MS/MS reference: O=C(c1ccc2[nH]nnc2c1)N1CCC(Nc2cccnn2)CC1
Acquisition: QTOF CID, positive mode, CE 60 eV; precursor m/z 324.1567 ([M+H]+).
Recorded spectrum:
62.018 32
90.035 999
91.020 52
96.056 86
118.030 570
118.042 83
146.035 339
